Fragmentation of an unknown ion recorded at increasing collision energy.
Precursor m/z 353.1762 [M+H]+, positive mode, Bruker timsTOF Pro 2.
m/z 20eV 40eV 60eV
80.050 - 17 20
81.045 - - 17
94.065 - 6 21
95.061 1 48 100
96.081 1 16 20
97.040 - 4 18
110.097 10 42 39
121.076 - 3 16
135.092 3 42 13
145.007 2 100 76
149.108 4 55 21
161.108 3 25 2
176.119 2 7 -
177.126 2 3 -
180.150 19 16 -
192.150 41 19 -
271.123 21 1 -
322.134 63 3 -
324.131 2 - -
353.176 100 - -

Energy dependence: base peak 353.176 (C15H25N6O2S+) at low CE -> 95.061 (C5H7N2+) at high CE.
{"fragments": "322.134 C14H20N5O2S+, 271.123 C11H19N4O2S+, 192.150 C11H18N3+, 180.150 C10H18N3+, 161.108 C10H13N2+, 149.108 C9H13N2+, 145.007 C4H5N2O2S+, 135.092 C8H11N2+", "formula": "C15H24N6O2S", "name": "1-methyl-N-{[(2R,3S)-1-methyl-2-(1-methyl-1H-pyrazol-5-yl)piperidin-3-yl]methyl}-1H-pyrazole-4-sulfonamide", "smiles": "CN1CCCC(CNS(=O)(=O)c2cnn(C)c2)C1c1ccnn1C"}
